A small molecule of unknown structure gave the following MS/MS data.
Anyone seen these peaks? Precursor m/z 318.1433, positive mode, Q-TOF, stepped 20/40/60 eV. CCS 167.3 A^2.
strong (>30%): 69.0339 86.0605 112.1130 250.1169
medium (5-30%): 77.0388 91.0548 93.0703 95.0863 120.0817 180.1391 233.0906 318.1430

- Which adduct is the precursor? [M+H]+
- Formula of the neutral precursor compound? C14H18F3N3O2
- SMILES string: O=C(NC1(c2noc(C(F)(F)F)n2)CCCCCC1)C1CC1
- What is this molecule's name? N-{1-[5-(trifluoromethyl)-1,2,4-oxadiazol-3-yl]cycloheptyl}cyclopropanecarboxamide
